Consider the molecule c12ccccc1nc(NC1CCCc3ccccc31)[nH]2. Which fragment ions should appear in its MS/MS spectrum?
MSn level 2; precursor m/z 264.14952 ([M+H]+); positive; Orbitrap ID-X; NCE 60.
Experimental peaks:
strong (>30%): 134.07129 [C7H8N3+] 131.08557 [C10H11+] 91.05412 [C7H7+]
medium (5-30%): 129.06996 [C10H9+] 92.04939
weak (<5%): 116.06207 [C9H8+]
